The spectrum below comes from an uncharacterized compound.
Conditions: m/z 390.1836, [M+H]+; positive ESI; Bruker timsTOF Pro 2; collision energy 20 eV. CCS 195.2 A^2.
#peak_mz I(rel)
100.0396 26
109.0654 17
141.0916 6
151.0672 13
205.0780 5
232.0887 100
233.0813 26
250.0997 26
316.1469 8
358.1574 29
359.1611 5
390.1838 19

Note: [M+H]+ assumed; M = 390.1836 - 1.0073 = 389.1763 Da.
Tolerance 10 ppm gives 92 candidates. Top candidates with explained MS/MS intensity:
C10H25F2N9O3S -1.5 ppm, 79%
C11H26F2N7O4P +2.9 ppm, 93%
C20H24FN3O4 +3.2 ppm, 98%
C10H22F3N9O4 +4.2 ppm, 93%
Top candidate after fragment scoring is C20H24FN3O4 at +3.2 ppm with RDBE 10.
Sub-formulas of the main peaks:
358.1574 C19H21FN3O3+, loss of methanol (CH4O)
316.1469 C17H19FN3O2+, loss of C3H6O2 (methyl acetate or propionic acid)
250.0997 C12H13FN3O2+, loss of C8H12O2
232.0887 C12H11FN3O+, loss of C8H14O3
151.0672 C8H8FN2+, loss of C12H17NO4
141.0916 C8H13O2+, loss of C12H12FN3O2
100.0396 C4H6NO2+, loss of C16H19FN2O2
Output: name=methyl 2-(1-{3-[3-(4-fluoro-3-methylphenyl)-1,2,4-oxadiazol-5-yl]propanamido}cyclopentyl)acetate; formula=C20H24FN3O4; smiles=c1(CCC(=O)NC2(CC(=O)OC)CCCC2)nc(-c2ccc(F)c(C)c2)no1
